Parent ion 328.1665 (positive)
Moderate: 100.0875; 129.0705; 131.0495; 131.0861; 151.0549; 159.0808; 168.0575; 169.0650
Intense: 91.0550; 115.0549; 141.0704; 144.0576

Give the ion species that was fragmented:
[M+H]+
Molecular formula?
C18H21N3O3
MS2 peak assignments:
144.0576 C8H6N3+; 141.0704 C11H9+; 131.0495 C9H7O+; 115.0549 C9H7+; 91.0550 C7H7+
Substructure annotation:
amide; benzene ring
Enter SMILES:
Cc1nc(CCN(C)C(=O)C2CC23CCOc2ccccc23)no1
Instrument:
Bruker timsTOF Pro 2
CE:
60 eV
Collision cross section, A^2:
167.0
